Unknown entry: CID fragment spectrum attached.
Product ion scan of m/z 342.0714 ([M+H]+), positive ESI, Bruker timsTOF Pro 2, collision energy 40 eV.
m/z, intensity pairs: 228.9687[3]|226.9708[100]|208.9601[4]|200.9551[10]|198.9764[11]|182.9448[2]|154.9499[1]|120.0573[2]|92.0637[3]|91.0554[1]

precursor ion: C15H21BrNO3+
formula: C15H20BrNO3
smiles: OC1(CNCc2cc(Br)c3c(c2)OCCO3)CCCC1
